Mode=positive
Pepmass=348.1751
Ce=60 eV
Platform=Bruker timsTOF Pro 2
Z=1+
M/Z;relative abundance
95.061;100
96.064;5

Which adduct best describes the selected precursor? [M+H]+
What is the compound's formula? C18H25N3O2S
Tentative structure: C1(S(=O)(=O)c2ccc(C)cc2)CCCCC1NCc1cnn(C)c1
Exam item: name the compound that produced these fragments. N-[(1-methyl-1H-pyrazol-4-yl)methyl]-2-(4-methylbenzenesulfonyl)cyclohexan-1-amine
